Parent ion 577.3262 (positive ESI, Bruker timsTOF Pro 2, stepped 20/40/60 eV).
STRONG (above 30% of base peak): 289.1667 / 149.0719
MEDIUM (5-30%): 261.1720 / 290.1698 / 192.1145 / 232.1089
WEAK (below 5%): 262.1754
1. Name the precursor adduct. [2M+H]+
2. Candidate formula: C15H20N4O2
3. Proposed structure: O=C(c1[nH]nc2c1CCCC2)N1CCN(C2CC2)C(=O)C1
4. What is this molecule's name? 1-cyclopropyl-4-(4,5,6,7-tetrahydro-2H-indazole-3-carbonyl)piperazin-2-one
